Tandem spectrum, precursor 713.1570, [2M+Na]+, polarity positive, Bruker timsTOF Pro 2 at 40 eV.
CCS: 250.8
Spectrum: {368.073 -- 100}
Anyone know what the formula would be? C18H16FNO3S
